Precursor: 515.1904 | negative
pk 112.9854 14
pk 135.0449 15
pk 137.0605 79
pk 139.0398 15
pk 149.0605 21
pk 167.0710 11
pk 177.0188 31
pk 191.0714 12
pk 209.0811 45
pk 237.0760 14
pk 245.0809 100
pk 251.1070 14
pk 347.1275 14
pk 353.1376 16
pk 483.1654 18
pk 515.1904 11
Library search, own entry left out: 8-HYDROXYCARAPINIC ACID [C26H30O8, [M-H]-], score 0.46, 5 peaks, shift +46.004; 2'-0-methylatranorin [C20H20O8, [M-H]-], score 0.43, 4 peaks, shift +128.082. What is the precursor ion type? [M-H]-. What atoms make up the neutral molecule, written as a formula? C27H32O10. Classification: Eicosanoids. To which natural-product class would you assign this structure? Terpenoids; Triterpenoids. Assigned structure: COC(=O)C(O)C1C2(C)CC3(O)C(C(=O)C2O)C24OC25CC(=O)OC(c2ccoc2)C5(C)CCC4C13C. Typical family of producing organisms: Meliaceae. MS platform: Orbitrap ID-X. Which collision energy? merged NCE 20/30/60.
